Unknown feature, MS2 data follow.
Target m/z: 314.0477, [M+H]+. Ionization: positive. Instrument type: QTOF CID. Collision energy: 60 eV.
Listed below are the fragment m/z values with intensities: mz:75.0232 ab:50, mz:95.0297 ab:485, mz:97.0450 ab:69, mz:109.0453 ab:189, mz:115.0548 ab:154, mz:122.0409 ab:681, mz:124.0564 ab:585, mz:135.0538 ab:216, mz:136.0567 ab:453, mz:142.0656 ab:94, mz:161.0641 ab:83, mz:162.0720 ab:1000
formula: C11H11F4NO3S
name: (3R)-1-(4-fluoro-2-trifluoromethanesulfonylphenyl)pyrrolidin-3-ol
smiles: O=S(=O)(c1cc(F)ccc1N1CCC(O)C1)C(F)(F)F
